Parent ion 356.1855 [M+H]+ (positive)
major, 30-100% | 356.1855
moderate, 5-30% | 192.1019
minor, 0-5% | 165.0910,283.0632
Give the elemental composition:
C21H25NO4
Major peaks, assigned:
192.1019 C11H14NO2+; 165.0910 C10H13O2+
Into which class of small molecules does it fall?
Alkaloids and derivatives / Protoberberine alkaloids and derivatives
Functional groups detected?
methoxy, tertiary amine, benzene ring
Write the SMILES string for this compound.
COc1cc2c(cc1OC)C1Cc3ccc(OC)c(OC)c3CN1CC2
Compound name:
Rotundine
Most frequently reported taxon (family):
Papaveraceae
Instrument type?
Orbitrap ID-X
Energy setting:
NCE 20%
